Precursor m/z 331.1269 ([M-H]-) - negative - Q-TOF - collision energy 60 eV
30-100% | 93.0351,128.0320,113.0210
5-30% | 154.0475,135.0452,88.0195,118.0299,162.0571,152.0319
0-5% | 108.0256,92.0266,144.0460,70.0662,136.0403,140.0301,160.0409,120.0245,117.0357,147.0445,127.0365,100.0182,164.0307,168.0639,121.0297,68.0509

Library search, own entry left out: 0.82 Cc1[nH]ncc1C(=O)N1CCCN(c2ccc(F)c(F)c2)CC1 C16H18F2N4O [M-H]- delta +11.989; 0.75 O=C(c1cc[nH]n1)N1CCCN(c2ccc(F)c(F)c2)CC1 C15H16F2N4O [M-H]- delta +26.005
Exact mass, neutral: 332.1336
Candidate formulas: C18H18F2N2O2 (+1.6 ppm), C15H19F3N2O3 (-1.8 ppm), C16H23F2O3P (-3.3 ppm), C13H19ClF2N6 (+4.2 ppm), C14H14F2N8 (+9.7 ppm); 60 CHNOPSFCl formulas within 10 ppm
Elemental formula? C18H18F2N2O2
Annotated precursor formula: C18H17F2N2O2-
Canonical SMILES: O=C(c1ccccc1O)N1CCCN(c2ccc(F)c(F)c2)CC1
Name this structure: 2-[4-(3,4-difluorophenyl)-1,4-diazepane-1-carbonyl]phenol
